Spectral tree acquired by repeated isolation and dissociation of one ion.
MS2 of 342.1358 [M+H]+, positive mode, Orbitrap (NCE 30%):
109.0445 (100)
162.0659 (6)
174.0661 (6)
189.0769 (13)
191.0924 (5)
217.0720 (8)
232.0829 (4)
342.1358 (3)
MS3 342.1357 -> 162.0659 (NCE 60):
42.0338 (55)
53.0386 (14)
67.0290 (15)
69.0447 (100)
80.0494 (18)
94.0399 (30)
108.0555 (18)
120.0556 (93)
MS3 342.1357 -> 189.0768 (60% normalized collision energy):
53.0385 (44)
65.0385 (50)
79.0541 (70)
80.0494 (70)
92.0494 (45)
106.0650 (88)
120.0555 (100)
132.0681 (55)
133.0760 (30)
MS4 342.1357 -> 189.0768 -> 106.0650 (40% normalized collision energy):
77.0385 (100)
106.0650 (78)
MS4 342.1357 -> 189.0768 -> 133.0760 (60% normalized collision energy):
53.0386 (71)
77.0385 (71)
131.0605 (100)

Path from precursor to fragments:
C17H17FN5O2+ -(C9H9FN2O)-> C8H8N3O+
C17H17FN5O2+ -(C8H8FNO)-> C9H9N4O+ -(C2HN3O)-> C7H8N+
C17H17FN5O2+ -(C8H8FNO)-> C9H9N4O+ -(CN2O)-> C8H9N2+
formula: C17H16FN5O2
smiles: O=C(NCc1ccc(F)cc1)N1CCc2nc3cc[nH]n3c(=O)c2C1
